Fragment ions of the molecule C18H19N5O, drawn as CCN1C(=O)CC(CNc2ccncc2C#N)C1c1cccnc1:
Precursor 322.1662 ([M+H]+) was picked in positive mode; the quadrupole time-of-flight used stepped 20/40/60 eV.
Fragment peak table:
78.034 8 C5H4N+
80.050 7 C5H6N+
105.046 13 C6H5N2+
117.057 17 C8H7N+
118.065 26 C8H8N+
120.057 8 C6H6N3+
130.065 14 C9H8N+
132.056 61 C7H6N3+
135.092 6 C8H11N2+
146.062 12 C9H8NO+
191.117 22 C11H15N2O+
322.166 100 C18H20N5O+
CCS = 207.6
